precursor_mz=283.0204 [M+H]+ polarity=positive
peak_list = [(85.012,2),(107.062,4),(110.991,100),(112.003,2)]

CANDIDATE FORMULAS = C11H10N2O3S2 (-0.6 ppm), C16H7FO2S (-6.9 ppm), C10H15ClO3S2 (-7.1 ppm); 63 CHNOPSFCl formulas within 10 ppm
FORMULA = C11H10N2O3S2
FRAGMENTS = 110.991 C5H3OS+
RDBE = 8
GROUPS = amide, sulfonamide, benzene ring, thiophene
SMILES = NS(=O)(=O)c1ccc(NC(=O)c2cccs2)cc1
NAME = N-(4-sulfamoylphenyl)thiophene-2-carboxamide
INSTRUMENT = Bruker timsTOF Pro 2
COLLISION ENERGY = 40 eV
CCS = 165.7
